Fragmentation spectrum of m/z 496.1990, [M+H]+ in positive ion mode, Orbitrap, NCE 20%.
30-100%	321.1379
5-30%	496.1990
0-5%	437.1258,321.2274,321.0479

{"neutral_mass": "495.1916", "formula": "C23H28F3N5O2S", "smiles": "CCCNC(=O)C1CCCN(c2ccc(SCC(=O)NCc3ccc(C(F)(F)F)cc3)nn2)C1"}
